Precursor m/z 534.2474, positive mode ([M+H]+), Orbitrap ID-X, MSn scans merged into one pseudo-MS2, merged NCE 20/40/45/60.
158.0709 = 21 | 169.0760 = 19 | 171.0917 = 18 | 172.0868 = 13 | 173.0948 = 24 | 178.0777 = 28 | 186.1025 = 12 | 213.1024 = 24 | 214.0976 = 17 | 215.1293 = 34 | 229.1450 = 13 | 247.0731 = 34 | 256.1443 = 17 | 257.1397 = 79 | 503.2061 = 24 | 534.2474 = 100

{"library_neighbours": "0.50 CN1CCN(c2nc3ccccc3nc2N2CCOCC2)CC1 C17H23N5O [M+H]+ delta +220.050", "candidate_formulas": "C21H41FNO11P (0.0 ppm), C30H30F3N5O (-0.2 ppm), C22H41ClFNO10 (-0.3 ppm), C24H40NO10P (+2.1 ppm), C24H35N7O5S (-3.6 ppm); 135 CHNOPSFCl formulas within 5 ppm", "formula": "C30H30F3N5O", "precursor_ion": "C30H31F3N5O+", "fragments": "503.2061 C29H26F3N4O+, 257.1397 C14H17N4O+, 229.1450 C13H17N4+, 215.1293 C12H15N4+, 213.1024 C13H13N2O+", "neutral_losses": "CH5N (methylamine) to 503.2061", "smiles": "CNC(=O)CCc1cc(-c2ccc(-c3ccc(C(F)(F)F)cc3)cc2)nn1-c1ccc(N2CCNCC2)cc1", "name": "ILK-IN-2"}
